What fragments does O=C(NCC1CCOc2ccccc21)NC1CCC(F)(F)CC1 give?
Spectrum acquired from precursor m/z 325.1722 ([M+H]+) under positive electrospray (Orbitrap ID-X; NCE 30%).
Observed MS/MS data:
91.0540 | 5; 119.0854 | 3; 136.0932 | 3; 147.0804 | 100; 164.1072 | 7
